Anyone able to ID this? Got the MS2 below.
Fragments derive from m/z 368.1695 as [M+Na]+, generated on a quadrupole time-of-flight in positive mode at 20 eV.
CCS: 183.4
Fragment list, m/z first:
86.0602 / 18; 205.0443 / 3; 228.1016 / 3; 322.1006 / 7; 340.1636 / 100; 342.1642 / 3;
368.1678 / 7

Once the [M+Na]+ adduct is accounted for, M = 368.1695 - 22.9892 = 345.1803 Da.
There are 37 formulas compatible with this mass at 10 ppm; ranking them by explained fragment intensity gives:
C17H23N5O3 +0.5 ppm, 100%
C14H24FN5O4 -2.8 ppm, 100%
C12H24ClN9O +3.0 ppm, 100%
Equal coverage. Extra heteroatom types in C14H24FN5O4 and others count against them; C17H23N5O3 stands (+0.5 ppm, RDBE 9).
Observed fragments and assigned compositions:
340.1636 C17H23N3NaO3+, loss of nitrogen (N2)
322.1006 C15H15N4NaO3+, loss of C2H8N
86.0602 C4H8NO+, loss of C13H15N4NaO2
Possible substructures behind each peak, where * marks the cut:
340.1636 *C(*)(CCC#C)CCC(=O)N1CCOCC1c1noc(C(C)C)n1
86.0602 *C1COCCN1*
These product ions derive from C#CCCC1(CCC(=O)N2CCOCC2c2noc(C(C)C)n2)N=N1, molecular formula C17H23N5O3.
